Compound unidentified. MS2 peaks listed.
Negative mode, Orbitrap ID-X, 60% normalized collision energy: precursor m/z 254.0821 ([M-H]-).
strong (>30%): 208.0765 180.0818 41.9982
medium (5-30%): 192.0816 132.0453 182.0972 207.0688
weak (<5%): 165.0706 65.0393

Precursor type [M-H]-; M(neutral) = 254.0821 + 1.0073 = 255.0894 Da.
Got 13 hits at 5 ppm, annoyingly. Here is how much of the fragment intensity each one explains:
C15H13NO3 -0.7 ppm, 100%
C6H15FN5O3P -1.1 ppm, 100%
C7H15ClFN5O2 -1.8 ppm, 66%
C10H14ClN5O +2.7 ppm, 23%
C9H14N5O2P +3.4 ppm, 39%
Equal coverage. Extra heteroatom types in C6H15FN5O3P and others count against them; C15H13NO3 stands (-0.7 ppm, RDBE 10).
Here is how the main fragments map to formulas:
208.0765 C14H10NO-, loss of formic acid (or H2O + CO) (CH2O2)
192.0816 C14H10N-, loss of CH2O3
182.0972 C13H12N-, loss of C2O3
180.0818 C13H10N-, loss of C2H2O3
165.0706 C13H9-, loss of C2H3NO3
132.0453 C8H6NO-, loss of C7H6O2
Which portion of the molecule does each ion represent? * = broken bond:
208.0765 *Cc1cccc(C(=O)c2ccccc2)c1N
Everything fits Amfenac, C15H13NO3, SMILES Nc1c(CC(=O)O)cccc1C(=O)c1ccccc1.
